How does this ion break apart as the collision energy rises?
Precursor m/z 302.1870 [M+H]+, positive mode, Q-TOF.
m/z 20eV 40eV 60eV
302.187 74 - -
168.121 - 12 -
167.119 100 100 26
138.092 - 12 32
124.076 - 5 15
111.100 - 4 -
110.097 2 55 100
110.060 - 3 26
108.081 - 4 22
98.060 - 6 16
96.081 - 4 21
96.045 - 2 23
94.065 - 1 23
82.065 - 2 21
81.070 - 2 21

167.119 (C9H15N2O+) dominates at low energy and 110.097 (C7H12N+) at high energy.
Fragments	167.119 C9H15N2O+; 138.092 C8H12NO+; 124.076 C7H10NO+; 110.097 C7H12N+; 110.060 C6H8NO+; 108.081 C7H10N+; 98.060 C5H8NO+; 96.081 C6H10N+
Formula	C17H23N3O2
Smiles	CN1CC2C(CCCN2CC(=O)N(C)c2ccccc2)C1=O
